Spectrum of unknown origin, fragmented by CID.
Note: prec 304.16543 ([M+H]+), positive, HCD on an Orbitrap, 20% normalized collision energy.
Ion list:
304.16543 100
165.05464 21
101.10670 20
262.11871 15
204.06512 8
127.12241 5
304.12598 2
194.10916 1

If [M+H]+ is correct, the neutral compound is 304.16543 - 1.0073 = 303.1582 Da.
Filtering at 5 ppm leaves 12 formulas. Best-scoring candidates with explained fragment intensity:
C14H23F2N3S +0.3 ppm, 100%
C16H21N3O3 -0.5 ppm, 100%
C8H23ClFN7O2 -1.4 ppm, 91%
C9H21N9OS -2.7 ppm, 98%
C11H24F3N3OS -3.5 ppm, 89%
Equal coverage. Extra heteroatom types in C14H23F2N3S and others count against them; C16H21N3O3 stands (-0.5 ppm, RDBE 8).
Breaking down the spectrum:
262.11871 C13H16N3O3+, loss of C3H6
204.06512 C11H10NO3+, loss of C5H12N2
127.12241 C7H15N2+, loss of C9H7NO3
101.10670 C5H13N2+, loss of C11H9NO3
Putative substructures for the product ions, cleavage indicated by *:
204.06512 *C1CC(=O)N(c2cccc(OC)c2)C1=O
127.12241 *CC(*)N1CCN(C)CC1
101.10670 *N1CCN(C)CC1
The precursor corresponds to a C16H21N3O3 species with structure COc1cccc(N2C(=O)CC(N3CCN(C)CC3)C2=O)c1.
